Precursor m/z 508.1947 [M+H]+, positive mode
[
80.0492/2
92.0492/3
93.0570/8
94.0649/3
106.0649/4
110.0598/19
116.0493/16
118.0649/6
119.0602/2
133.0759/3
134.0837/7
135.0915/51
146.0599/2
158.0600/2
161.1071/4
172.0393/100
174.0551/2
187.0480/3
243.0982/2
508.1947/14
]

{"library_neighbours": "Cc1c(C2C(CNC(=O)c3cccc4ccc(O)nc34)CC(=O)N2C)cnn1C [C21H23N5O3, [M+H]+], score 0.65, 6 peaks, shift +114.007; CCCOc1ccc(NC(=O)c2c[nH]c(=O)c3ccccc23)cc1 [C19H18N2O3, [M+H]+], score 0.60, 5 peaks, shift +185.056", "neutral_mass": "507.1882", "formula": "C27H24F3N5O2", "class": "Benzene and substituted derivatives / Anilides", "smiles": "O=C(Nc1cc(C(F)(F)F)ccc1N1CCN(Cc2ccccn2)CC1)c1ccc(-c2ccncc2)o1", "name": "SPHINX31", "instrument": "Orbitrap ID-X", "collision_energy": "stepped or merged NCE 20/45/60"}
